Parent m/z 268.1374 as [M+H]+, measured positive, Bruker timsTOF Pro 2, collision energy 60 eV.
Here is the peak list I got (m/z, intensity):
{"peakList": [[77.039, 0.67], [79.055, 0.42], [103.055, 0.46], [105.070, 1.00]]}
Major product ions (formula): 105.070 C8H9+, 103.055 C8H7+, 79.055 C6H7+, 77.039 C6H5+
Diagnostic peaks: 77.039 = phenyl
State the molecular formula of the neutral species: C14H21NO2S
Predicted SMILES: CCCNC(=O)C(C)S(=O)Cc1cccc(C)c1
